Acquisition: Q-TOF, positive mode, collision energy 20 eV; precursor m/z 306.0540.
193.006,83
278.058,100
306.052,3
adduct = [M+H-H2O]+
formula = C15H14ClNO5
smiles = C1OCCN(C(=O)c2oc3c(Cl)cccc3c2C)C1C(=O)O
name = 4-(7-chloro-3-methyl-1-benzofuran-2-carbonyl)morpholine-3-carboxylic acid
